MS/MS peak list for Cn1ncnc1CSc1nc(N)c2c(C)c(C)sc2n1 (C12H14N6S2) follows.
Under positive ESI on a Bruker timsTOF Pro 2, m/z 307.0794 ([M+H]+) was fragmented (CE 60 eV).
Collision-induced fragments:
96.056	62
119.061	48
137.018	81
151.033	100
152.040	64
153.049	89
192.059	20
219.071	30
